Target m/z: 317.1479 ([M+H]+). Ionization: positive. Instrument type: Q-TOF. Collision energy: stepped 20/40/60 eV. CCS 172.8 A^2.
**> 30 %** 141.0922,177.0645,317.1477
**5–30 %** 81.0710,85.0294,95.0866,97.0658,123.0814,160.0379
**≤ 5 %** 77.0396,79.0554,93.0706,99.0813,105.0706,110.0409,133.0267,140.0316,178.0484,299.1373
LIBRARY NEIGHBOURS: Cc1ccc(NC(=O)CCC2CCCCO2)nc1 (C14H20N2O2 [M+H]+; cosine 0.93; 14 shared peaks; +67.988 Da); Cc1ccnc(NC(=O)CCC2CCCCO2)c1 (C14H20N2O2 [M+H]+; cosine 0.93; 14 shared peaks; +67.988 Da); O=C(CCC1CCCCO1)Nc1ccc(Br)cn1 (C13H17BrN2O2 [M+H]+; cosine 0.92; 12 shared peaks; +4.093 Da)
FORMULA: C15H19F3N2O2
PRECURSOR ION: C15H20F3N2O2+
FRAGMENTS: 299.1373 C15H18F3N2O+; 177.0645 C7H8F3N2+; 160.0379 C7H5F3N+; 141.0922 C8H13O2+; 97.0658 C6H9O+; 95.0866 C7H11+; 85.0294 C4H5O2+; 81.0710 C6H9+
GROUPS: amide; pyridine; trifluoromethyl
SMILES: C(=O)(CCC1CCCCO1)NCc1cccc(C(F)(F)F)n1
